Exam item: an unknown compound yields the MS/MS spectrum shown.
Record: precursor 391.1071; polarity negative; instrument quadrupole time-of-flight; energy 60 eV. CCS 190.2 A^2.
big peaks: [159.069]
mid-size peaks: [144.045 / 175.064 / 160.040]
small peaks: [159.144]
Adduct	[M-H]-
Formula	C17H20N4O5S
Smiles	Cc1nnc(C2CN(S(=O)(=O)c3ccc4c(c3)C(C)(C)C(=O)N4)CCO2)o1
